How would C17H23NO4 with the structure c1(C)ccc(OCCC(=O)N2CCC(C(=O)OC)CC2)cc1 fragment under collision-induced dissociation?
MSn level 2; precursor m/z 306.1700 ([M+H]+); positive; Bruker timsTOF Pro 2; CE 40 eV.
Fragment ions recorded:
ABUNDANT [>30%]:
84.0814 [C5H10N+] 110.0607 [C6H8NO+] 112.0764 [C6H10NO+] 121.0654 [C8H9O+] 142.0871 [C7H12NO2+] 144.1027 [C7H14NO2+] 198.1134 [C10H16NO3+]
LESS ABUNDANT [5-30%]:
82.0659 [C5H8N+] 91.0551 [C7H7+] 93.0706 [C7H9+] 94.0659 [C6H8N+] 127.0760 [C7H11O2+] 138.0558 [C7H8NO2+] 163.0760 [C10H11O2+] 170.0818 [C8H12NO3+] 170.1184 [C9H16NO2+]
